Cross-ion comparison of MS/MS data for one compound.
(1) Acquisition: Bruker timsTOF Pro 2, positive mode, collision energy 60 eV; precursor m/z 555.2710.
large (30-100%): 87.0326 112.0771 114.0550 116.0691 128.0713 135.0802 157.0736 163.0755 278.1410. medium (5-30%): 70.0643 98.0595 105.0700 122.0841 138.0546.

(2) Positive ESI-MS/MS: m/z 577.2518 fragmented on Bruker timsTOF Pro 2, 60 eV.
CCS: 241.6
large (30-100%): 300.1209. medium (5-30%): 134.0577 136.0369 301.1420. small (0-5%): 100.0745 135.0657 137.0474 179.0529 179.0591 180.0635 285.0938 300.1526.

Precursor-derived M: 277.1319 from 555.2710 as [2M+H]+; 277.1313 from 577.2518 as [2M+Na]+.
Formula: C15H19NO4
Which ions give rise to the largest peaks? from the [2M+Na]+ precursor, 300.1209 C15H19NNaO4+; 137.0474 C7H7NO2+; 136.0369 C5H7NNaO2+; 134.0577 C6H9NNaO+
Report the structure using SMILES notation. Cc1cccc(C)c1OCC(=O)N1CCC(C(=O)O)C1
